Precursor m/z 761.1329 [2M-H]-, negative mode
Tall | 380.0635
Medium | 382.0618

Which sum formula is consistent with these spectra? C14H15ClF3N3O4
Instrument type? Bruker timsTOF Pro 2
Energy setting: 20 eV
CCS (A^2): 255.7
